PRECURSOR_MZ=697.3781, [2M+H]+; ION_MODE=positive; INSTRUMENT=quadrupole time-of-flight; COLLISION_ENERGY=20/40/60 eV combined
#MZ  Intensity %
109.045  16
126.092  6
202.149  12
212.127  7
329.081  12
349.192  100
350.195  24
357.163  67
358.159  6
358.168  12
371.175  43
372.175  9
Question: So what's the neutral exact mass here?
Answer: 348.1849
Question: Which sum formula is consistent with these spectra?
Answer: C19H25FN2O3
Question: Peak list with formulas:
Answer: 349.192 C19H26FN2O3+; 212.127 C11H18NO3+; 126.092 C7H12NO+; 109.045 C7H6F+
Question: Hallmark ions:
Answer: 109.045 = fluorobenzyl
Question: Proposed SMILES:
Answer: c1(F)ccccc1COC1CCCN(C(=O)C2(C)CCC(=O)NC2)C1
